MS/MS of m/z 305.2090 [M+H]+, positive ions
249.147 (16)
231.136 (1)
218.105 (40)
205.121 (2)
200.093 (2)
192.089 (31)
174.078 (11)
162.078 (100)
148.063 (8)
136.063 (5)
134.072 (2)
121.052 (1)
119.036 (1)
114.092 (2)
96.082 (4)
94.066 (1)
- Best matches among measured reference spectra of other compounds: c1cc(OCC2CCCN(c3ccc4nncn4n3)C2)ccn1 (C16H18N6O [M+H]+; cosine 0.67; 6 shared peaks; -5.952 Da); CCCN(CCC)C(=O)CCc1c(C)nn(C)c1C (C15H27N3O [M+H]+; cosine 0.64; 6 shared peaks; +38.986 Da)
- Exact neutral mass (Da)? 304.2012
- Which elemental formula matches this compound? C15H24N6O
- Groups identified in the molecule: alcohol, tertiary amine, piperazine, pyrazole, pyrimidine
- Deduced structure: CN1CCN(c2ncnc3c2cnn3C(C)(C)C)CC1CO
- Which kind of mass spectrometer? Bruker timsTOF Pro 2
- Which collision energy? 40 eV
- Collision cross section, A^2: 173.8
